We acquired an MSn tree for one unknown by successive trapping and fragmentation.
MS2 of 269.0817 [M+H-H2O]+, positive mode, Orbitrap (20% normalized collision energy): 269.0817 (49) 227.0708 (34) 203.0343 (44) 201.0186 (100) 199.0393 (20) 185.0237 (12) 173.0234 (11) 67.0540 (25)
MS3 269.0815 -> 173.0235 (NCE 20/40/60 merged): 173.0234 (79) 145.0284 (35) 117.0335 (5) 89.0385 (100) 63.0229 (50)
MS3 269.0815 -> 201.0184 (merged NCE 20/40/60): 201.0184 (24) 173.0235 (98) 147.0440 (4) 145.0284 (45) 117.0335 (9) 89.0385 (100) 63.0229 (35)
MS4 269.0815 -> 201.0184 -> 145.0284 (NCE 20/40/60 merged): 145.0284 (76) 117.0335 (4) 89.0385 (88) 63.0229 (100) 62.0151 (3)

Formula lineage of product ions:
C16H13O4+ -(C6H8O)-> C10H5O3+
C16H13O4+ -(C5H8)-> C11H5O4+ -(C2O2)-> C9H5O2+
Provide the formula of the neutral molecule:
C16H14O5
NP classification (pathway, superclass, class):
Shikimates and Phenylpropanoids > Coumarins > Furocoumarins
Give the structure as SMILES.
CC1(C)OC1COc1c2occc2cc2ccc(=O)oc12
Proper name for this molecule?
Heraclenin
Reported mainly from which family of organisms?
Apiaceae
